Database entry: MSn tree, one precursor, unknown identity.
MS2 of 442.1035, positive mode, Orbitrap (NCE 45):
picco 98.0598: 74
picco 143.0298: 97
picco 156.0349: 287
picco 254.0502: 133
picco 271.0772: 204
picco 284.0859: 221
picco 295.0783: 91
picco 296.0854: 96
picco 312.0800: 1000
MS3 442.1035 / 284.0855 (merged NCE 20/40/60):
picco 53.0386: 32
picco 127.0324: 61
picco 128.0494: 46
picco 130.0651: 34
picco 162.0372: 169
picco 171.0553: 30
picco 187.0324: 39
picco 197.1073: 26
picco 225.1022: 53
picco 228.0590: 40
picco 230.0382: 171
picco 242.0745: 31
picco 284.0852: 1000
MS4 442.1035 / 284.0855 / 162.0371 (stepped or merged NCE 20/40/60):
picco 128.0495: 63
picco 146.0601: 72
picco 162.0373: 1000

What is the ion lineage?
C22H18F2N3O3S+, minus C7H4F2O2 gives C15H14N3OS+
In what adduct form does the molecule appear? [M+H]+. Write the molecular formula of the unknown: C22H17F2N3O3S. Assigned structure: Cc1nc2scc(-c3cccc(NC(=O)COc4ccc(F)cc4F)c3)n2c(=O)c1C.
